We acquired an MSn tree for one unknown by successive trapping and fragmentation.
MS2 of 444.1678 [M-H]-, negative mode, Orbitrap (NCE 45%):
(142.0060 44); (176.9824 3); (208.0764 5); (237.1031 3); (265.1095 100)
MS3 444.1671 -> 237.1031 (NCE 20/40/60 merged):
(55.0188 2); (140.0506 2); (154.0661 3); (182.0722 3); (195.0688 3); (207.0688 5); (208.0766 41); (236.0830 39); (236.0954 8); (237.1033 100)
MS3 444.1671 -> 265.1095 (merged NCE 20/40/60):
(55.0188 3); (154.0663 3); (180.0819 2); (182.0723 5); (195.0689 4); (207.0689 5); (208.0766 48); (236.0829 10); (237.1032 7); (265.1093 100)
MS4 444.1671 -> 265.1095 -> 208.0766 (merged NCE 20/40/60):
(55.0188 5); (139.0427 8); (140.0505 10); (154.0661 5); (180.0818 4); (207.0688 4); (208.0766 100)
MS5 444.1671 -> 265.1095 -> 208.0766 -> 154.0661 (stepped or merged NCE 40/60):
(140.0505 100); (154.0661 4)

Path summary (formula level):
C24H22N5O4- -(C9H9N3O3)-> C15H13N2O-
C24H22N5O4- -(C9H9NO3)-> C15H13N4O-
Empirical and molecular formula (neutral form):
C24H23N5O4
Candidate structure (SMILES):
COc1cc(NC(=O)N2CCc3c(nc4cc(-c5ccccc5)[nH]n4c3=O)C2)cc(OC)c1
